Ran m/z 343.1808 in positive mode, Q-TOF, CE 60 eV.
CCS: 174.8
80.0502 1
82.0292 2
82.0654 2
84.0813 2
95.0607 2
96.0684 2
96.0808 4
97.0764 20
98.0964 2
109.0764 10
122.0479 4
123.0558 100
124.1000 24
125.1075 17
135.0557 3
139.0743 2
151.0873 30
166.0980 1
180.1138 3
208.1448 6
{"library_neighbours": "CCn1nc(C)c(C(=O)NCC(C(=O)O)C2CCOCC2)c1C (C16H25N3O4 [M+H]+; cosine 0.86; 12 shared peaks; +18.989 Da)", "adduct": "[M+H]+", "neutral_mass": "342.1726", "formula": "C15H26N4O3S", "smiles": "CCn1nc(C)c(C(=O)NCC2CCN(S(C)(=O)=O)CC2)c1C"}
